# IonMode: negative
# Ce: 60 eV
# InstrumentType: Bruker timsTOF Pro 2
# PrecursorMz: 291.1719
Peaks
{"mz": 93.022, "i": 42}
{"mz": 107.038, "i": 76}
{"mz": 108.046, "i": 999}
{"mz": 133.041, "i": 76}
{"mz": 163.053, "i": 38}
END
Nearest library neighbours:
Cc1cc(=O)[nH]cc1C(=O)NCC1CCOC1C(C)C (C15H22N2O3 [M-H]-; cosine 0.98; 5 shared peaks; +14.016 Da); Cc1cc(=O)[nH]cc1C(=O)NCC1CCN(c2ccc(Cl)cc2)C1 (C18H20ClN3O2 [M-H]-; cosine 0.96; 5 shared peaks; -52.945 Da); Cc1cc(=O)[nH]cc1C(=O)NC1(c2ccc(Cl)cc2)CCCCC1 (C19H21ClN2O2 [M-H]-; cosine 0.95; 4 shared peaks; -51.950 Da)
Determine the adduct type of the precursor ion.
[M-H]-
neutral_monoisotopic_mass:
292.1787
Which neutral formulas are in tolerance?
C16H24N2O3 (+1.7 ppm), C13H25FN2O4 (-2.3 ppm), C13H28N2O3S (-9.9 ppm); 13 CHNOPSFCl formulas within 10 ppm
Predicted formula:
C16H24N2O3
Report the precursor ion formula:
C16H23N2O3-
Which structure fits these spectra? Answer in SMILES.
C(NC(=O)c1c[nH]c(=O)cc1C)C1CCOC1C(C)(C)C
Substance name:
N-{[(2S,3R)-2-tert-butyloxolan-3-yl]methyl}-4-methyl-6-oxo-1,6-dihydropyridine-3-carboxamide
